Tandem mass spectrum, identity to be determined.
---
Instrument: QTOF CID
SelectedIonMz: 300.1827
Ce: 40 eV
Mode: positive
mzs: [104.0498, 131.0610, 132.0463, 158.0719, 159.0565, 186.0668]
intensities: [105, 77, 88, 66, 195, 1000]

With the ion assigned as [M+H]+, the free molecule has mass 300.1827 - 1.0073 = 299.1754.
15 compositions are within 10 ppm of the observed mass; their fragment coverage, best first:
C16H21N5O +2.7 ppm, 94%
C8H23ClFN9 +1.8 ppm, 78%
C8H25N7O3S +4.9 ppm, 75%
Result: C16H21N5O explains the most MS/MS signal at +2.7 ppm, RDBE 9.
Going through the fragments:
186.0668 C10H8N3O+, loss of C6H14N2
158.0719 C9H8N3+, loss of C7H14N2O
132.0463 C8H6NO+, loss of C8H16N4
104.0498 C7H6N+, loss of C9H16N4O
With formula C16H21N5O, the structure that explains the spectrum is CNC1CCN(C(=O)c2ccc(-n3cncn3)c(C)c2)CC1.
